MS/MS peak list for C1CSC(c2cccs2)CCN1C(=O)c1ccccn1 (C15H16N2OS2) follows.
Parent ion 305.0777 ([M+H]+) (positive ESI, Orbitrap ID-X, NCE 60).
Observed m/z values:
44.979 <18> CHS+; 79.054 <26>; 96.045 <14> C5H6NO+; 123.027 <100> C7H7S+; 149.071 <2> C8H9N2O+
